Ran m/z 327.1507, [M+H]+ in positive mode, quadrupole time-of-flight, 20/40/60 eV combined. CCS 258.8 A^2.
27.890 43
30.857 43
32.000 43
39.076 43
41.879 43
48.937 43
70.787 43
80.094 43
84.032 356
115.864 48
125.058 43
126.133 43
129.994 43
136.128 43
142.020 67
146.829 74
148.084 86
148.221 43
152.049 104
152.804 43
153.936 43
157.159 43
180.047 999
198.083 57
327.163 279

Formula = C19H19FN2O2
Fragments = 180.047 C9H7FNO2+
Smiles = N1(C(=O)c2cc(NC(C)=O)ccc2F)CC(Cc2ccccc2)C1
